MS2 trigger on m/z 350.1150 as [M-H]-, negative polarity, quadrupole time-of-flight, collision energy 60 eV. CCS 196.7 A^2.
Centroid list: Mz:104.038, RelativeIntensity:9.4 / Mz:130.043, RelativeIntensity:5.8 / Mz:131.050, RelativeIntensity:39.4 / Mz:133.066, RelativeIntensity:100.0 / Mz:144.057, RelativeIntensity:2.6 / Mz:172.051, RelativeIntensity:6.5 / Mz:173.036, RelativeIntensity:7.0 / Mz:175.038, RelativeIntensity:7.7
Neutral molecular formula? C19H17N3O4. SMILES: O=C(COc1ccc2c(c1)CCC2)Nc1cccc(-c2noc(=O)[nH]2)c1.
